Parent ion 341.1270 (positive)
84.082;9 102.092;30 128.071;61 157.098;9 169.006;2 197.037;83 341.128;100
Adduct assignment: [M+H]+. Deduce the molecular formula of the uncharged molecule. C16H21ClN2O4. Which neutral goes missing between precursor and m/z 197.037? C6H12N2O2. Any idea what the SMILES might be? O=C(NCc1cc(Cl)c2c(c1)OCCCO2)N1CCC(O)CC1. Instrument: Bruker timsTOF Pro 2. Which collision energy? 20 eV. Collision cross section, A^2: 184.0.
